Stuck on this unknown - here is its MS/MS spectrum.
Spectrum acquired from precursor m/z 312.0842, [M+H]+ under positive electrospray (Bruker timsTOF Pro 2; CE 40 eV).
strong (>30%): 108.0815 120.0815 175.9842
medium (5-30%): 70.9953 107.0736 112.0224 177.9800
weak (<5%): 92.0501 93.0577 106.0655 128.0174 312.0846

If [M+H]+ is correct, the neutral compound is 312.0842 - 1.0073 = 311.0769 Da.
Neutral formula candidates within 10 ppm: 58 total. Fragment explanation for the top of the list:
C10H18FN3O3S2 -1.4 ppm, 100%
C13H17N3O2S2 +2.3 ppm, 100%
C9H17N3O7S -5.8 ppm, 100%
Same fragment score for C13H17N3O2S2 and C9H17N3O7S; reported formula C13H17N3O2S2 (error +2.3 ppm, RDBE 7).
Taking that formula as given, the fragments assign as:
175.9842 C5H6NO2S2+, loss of C8H12N2
120.0815 C8H10N+, loss of C5H8N2O2S2
112.0224 C5H6NS+, loss of C8H12N2O2S
108.0815 C7H10N+, loss of C6H8N2O2S2
107.0736 C7H9N+, loss of C6H9N2O2S2
93.0577 C6H7N+, loss of C7H11N2O2S2
92.0501 C6H6N+, loss of C7H12N2O2S2
Fragmentation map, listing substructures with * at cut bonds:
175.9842 *S(=O)(=O)c1sc(C)nc1C
120.0815 *CCc1ccncc1C
112.0224 *c1sc(C)nc1C
108.0815 *Cc1ccncc1C
So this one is 2,4-dimethyl-N-[2-(3-methylpyridin-4-yl)ethyl]-1,3-thiazole-5-sulfonamide, C13H17N3O2S2, with SMILES Cc1nc(C)c(S(=O)(=O)NCCc2ccncc2C)s1.
